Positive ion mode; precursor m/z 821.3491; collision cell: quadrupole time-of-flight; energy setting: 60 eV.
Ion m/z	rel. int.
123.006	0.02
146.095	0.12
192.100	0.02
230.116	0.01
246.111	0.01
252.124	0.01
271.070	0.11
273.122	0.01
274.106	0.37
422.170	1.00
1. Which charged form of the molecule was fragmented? [2M+Na]+
2. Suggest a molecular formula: C21H25N3O5
3. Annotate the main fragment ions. 146.095 C8H13NNa+
4. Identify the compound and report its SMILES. COc1ccc(-c2noc(CCC(=O)N3C(C(=O)O)CC4CCCCC43)n2)cc1
5. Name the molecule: 1-{3-[3-(4-methoxyphenyl)-1,2,4-oxadiazol-5-yl]propanoyl}-octahydro-1H-indole-2-carboxylic acid
